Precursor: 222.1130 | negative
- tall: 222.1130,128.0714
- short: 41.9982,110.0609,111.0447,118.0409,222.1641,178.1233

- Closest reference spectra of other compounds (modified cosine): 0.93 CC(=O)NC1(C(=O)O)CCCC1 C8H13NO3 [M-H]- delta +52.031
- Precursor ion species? [M-H]-
- Formula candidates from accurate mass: C7H18ClN5O (+1.3 ppm), C10H19F2NS (-1.6 ppm), C6H18N5O2P (+2.1 ppm), C12H17NO3 (-2.5 ppm)
- Molecular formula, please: C12H17NO3
- Composition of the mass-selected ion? C12H16NO3-
- Major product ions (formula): 128.0714 C6H10NO2-, 41.9982 CNO-
- Any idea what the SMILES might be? O=C(O)C1CCC(NC(=O)C2CC=CC2)C1
- Instrument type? Orbitrap ID-X, MSn scans merged into one pseudo-MS2
- Collision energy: NCE 20/40/45/60 merged
